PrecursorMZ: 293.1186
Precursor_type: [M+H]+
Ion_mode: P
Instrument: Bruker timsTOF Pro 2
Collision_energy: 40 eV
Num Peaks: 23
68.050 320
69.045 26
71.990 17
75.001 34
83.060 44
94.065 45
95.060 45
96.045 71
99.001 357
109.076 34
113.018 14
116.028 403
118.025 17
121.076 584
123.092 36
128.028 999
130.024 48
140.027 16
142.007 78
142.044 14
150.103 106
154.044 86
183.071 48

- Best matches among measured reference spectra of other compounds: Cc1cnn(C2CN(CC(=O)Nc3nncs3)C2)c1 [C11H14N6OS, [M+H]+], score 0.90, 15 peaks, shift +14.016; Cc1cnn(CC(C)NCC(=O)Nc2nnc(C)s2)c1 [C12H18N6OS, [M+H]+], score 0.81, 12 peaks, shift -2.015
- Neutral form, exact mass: 292.1106
- Formulas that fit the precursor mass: C12H22ClN2O2P (+2.0 ppm), C12H16N6OS (+2.4 ppm), C9H14F2N6O3 (+6.1 ppm), C7H16F4N6S (+6.8 ppm); 34 CHNOPSFCl formulas within 10 ppm
- Suggest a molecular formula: C12H16N6OS
- Sum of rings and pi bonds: 8
- What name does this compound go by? N-(5-methyl-1,3,4-thiadiazol-2-yl)-2-[3-(4-methyl-1H-pyrazol-1-yl)azetidin-1-yl]acetamide
- Structure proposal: Cc1cnn(C2CN(CC(=O)Nc3nnc(C)s3)C2)c1
